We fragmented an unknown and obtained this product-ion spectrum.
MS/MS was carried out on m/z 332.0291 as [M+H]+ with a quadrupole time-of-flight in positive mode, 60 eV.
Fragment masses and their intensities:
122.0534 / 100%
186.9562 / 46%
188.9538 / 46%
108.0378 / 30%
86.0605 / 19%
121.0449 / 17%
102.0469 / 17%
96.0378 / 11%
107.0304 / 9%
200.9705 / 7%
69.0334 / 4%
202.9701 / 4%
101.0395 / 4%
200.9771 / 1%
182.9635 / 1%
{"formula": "C13H15BrFNO3", "smiles": "N(CC(C)C(=O)O)C(=O)CCc1ccc(Br)cc1F"}
